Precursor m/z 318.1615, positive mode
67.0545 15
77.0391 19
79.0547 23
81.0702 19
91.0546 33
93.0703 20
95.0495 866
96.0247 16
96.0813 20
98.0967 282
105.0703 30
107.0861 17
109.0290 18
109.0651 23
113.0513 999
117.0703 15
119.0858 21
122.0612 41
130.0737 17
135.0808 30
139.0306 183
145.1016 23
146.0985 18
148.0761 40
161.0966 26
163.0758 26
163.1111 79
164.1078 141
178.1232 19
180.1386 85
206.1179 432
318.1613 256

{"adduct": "[M+H]+", "formula": "C17H20FN3O2", "fragments": "206.1179 C12H16NO2+, 180.1386 C11H18NO+, 163.1111 C11H15O+, 148.0761 C9H10NO+, 139.0306 C6H4FN2O+, 113.0513 C5H6FN2+, 98.0967 C6H12N+, 95.0495 C6H7O+", "smiles": "Cc1ccc(C2CC(C)CCN2C(=O)Nc2ccncc2F)o1", "instrument": "Bruker timsTOF Pro 2", "collision_energy": "20/40/60 eV combined", "ccs": "177.9"}
